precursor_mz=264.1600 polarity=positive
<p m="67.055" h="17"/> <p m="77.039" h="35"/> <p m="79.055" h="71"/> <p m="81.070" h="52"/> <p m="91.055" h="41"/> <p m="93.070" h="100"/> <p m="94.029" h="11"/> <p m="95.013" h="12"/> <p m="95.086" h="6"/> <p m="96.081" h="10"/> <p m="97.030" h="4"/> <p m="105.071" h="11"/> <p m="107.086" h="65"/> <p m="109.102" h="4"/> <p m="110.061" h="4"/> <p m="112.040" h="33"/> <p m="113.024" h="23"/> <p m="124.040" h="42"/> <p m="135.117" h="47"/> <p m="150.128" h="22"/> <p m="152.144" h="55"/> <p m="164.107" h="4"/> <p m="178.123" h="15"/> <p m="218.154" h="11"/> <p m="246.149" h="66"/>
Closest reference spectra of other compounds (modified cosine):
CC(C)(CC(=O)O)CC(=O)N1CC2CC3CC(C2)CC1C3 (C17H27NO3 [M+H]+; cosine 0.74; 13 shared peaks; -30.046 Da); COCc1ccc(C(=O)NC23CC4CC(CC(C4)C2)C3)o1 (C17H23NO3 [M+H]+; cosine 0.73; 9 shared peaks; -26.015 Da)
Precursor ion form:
[M+H]+
Theoretical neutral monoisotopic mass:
263.1521
Determine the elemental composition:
C15H21NO3
Losses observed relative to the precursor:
H2O (water) to 246.149
What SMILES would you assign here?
O=C(O)C1CC1C(=O)N1CCCC2(CC=CCC2)C1
Which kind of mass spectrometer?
Bruker timsTOF Pro 2
Which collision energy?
40 eV
